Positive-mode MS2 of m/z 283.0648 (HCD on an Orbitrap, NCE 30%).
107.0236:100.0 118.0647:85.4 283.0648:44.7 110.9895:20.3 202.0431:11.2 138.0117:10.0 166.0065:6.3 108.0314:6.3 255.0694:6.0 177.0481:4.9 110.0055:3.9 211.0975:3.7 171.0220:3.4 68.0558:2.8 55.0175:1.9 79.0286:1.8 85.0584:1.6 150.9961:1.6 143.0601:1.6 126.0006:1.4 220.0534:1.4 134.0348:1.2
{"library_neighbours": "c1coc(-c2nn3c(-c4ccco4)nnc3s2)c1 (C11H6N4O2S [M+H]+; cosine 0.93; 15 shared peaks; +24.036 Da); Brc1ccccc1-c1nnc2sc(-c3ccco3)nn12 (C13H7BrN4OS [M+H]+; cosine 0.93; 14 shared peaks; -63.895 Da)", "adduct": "[M+H]+", "formula": "C14H10N4OS", "precursor_ion": "C14H11N4OS+", "rdbe": "12", "smiles": "Cc1ccc(-c2nnc3sc(-c4ccco4)nn23)cc1", "name": "6-(2-furyl)-3-(4-methylphenyl)[1,2,4]triazolo[3,4-b][1,3,4]thiadiazole"}
